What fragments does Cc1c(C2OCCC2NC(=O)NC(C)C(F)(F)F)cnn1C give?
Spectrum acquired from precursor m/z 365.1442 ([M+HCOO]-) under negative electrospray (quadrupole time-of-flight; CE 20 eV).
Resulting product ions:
tall (above 30% of base peak): 299.1326 [C13H17F2N4O2-] 319.1382 [C13H18F3N4O2-]
medium (5-30%): 92.0311 [C3H4F2N-]
